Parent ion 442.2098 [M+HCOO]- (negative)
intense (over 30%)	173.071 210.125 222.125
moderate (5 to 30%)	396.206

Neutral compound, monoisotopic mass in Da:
397.2114
Candidate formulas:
C21H27N5O3 (+0.5 ppm), C19H32N3O4P (-3.6 ppm), C21H30ClF2N3 (+4.9 ppm), C18H37ClNO4P (-8.2 ppm), C15H33FN5O2PS (+9.9 ppm); 55 CHNOPSFCl formulas within 10 ppm
Provide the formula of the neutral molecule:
C21H27N5O3
What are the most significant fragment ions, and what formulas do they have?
222.125 C11H16N3O2-, 210.125 C10H16N3O2-, 173.071 C10H9N2O-
Please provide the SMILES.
CC(CNC(=O)N1CCC(NC(=O)C2CC2)CC1)c1nc(-c2ccccc2)no1
Identify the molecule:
4-cyclopropaneamido-N-[2-(3-phenyl-1,2,4-oxadiazol-5-yl)propyl]piperidine-1-carboxamide
Instrument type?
Bruker timsTOF Pro 2
CE:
20 eV
Collision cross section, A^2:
216.5
